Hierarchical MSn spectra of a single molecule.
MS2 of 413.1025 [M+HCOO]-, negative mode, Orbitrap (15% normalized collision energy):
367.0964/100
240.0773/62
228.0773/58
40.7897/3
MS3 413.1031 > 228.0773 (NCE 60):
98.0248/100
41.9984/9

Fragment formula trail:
C20H18ClN4O4- -(C8H8ClNO2)-> C12H10N3O2-
1. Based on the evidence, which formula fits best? C19H17ClN4O2
2. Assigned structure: O=C(NCc1nc2ccccc2[nH]1)C1CC(=O)N(c2ccc(Cl)cc2)C1
